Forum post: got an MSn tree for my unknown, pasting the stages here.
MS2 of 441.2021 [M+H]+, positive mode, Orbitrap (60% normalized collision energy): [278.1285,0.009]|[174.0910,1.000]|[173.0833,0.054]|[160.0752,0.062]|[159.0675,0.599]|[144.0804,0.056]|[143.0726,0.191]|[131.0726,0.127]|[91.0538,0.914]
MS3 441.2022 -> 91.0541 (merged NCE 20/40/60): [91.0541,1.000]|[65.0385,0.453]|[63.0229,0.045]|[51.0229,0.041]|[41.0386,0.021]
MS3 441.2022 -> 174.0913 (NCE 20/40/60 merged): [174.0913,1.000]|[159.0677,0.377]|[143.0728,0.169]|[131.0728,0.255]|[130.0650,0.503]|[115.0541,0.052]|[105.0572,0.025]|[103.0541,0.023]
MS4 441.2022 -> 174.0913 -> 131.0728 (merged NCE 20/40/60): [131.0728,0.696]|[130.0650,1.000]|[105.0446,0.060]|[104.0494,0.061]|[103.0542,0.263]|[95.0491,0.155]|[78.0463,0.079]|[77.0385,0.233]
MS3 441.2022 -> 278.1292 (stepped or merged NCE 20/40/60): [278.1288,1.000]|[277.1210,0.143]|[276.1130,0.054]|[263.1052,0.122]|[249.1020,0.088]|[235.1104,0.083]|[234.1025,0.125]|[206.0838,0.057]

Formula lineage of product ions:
C25H25N6O2+ -(C18H18N6O2)-> C7H7+
C25H25N6O2+ -(C14H13N5O)-> C11H12NO+ -(C2H3O)-> C9H9N+
{"formula": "C25H24N6O2", "smiles": "COc1ccc2[nH]cc(CCNC(=O)c3nnn(Cc4ccccc4)c3-n3cccc3)c2c1"}
